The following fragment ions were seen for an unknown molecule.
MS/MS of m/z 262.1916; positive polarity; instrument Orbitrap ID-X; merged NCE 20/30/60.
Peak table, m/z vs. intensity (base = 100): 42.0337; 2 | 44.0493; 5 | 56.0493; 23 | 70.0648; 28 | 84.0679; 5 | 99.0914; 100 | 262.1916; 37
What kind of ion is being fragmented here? [M+H]+
What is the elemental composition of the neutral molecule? C15H23N3O
Annotated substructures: amide; secondary amine; tertiary amine; benzene ring; piperazine
What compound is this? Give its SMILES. Cc1cc(C)c(NC(=O)CN2CCNCC2)c(C)c1
